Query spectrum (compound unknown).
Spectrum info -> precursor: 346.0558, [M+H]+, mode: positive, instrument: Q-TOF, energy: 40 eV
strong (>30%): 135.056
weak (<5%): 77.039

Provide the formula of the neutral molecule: C16H16BrN3O. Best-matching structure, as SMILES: n1c(C(=O)N2CCc3cccc(Br)c3C2)cc2n1CCC2.
